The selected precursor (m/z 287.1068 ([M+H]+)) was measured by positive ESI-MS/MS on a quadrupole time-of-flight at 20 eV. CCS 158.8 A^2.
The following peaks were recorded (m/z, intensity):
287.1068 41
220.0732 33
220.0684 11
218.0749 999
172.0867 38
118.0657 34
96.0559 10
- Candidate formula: C13H14N6S
- Elemental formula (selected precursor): C13H15N6S+
- Which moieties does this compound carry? benzene ring
- Any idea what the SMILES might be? Cc1nsc(NCc2ccc(Cn3cncn3)cc2)n1
